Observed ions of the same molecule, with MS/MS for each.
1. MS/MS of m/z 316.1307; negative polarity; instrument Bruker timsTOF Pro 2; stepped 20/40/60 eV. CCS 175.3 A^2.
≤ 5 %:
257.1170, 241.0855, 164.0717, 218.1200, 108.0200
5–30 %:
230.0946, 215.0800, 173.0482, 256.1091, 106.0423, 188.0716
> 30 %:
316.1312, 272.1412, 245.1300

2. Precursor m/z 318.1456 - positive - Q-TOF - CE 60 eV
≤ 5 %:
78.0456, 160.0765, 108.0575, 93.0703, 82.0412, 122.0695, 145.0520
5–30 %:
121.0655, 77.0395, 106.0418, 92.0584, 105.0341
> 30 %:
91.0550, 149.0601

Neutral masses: 317.1380 from 316.1307 as [M-H]-, 317.1383 from 318.1456 as [M+H]+.
Formula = C16H19N3O4
Fragments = from the [M-H]- precursor, 272.1412 C15H18N3O2-; 256.1091 C14H14N3O2-; 230.0946 C12H12N3O2-; 164.0717 C9H10NO2-; 106.0423 C5H4N3-
Smiles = COc1cc(C(=O)Nc2cnn(C(C)(C)C(=O)O)c2)ccc1C
